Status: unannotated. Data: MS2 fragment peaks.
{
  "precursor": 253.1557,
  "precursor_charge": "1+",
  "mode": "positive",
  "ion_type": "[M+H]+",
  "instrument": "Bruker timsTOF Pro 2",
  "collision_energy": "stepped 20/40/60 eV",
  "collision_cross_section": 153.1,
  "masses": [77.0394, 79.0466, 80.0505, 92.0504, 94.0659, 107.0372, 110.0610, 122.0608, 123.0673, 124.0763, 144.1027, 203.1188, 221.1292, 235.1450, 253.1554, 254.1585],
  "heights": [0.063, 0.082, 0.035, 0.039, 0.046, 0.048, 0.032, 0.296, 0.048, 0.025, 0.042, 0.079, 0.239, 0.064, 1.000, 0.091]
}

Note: [M+H]+ assumed; M = 253.1557 - 1.0073 = 252.1484 Da.
10 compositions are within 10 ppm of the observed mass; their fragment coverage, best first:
C13H20N2O3 +4.1 ppm, 65%
C7H21N6O2P +8.2 ppm, 49%
C8H21ClN6O +7.5 ppm, 25%
C11H17FN6 -5.7 ppm, 8%
Taking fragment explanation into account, C13H20N2O3 ranks highest (+4.1 ppm; RDBE 5).
Given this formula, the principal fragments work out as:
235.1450 C13H19N2O2+, loss of water (H2O)
221.1292 C12H17N2O2+, loss of methanol (CH4O)
203.1188 C12H15N2O+, loss of CH6O2
122.0608 C7H8NO+, loss of C6H13NO2
107.0372 C6H5NO+, loss of C7H16NO2
94.0659 C6H8N+, loss of C7H13NO3
77.0394 C6H5+, loss of C7H16N2O3
Which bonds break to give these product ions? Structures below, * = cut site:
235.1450 *CC1CC(OC)CN1Cc1cccc(OC)n1
122.0608 *Cc1cccc(OC)n1
107.0372 *c1cccc(OC)n1
94.0659 *Cc1cccc(*)n1
Identified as COc1cccc(CN2CC(OC)CC2CO)n1 (molecular formula C13H20N2O3).
